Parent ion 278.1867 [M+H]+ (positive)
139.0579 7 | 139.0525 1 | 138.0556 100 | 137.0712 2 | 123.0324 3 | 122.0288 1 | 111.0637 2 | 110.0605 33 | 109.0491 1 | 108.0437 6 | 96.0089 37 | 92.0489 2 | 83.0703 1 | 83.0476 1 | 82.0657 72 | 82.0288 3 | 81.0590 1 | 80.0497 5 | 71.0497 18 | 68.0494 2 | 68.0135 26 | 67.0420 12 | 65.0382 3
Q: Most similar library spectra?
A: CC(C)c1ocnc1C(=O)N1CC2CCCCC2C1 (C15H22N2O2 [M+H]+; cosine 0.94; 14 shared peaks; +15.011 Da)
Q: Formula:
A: C15H23N3O2
Q: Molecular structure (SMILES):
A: CC(C)c1ocnc1C(=O)N(CCC#N)CC(C)(C)C
Q: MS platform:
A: Bruker timsTOF Pro 2
Q: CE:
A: 60 eV
Q: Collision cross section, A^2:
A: 164.1
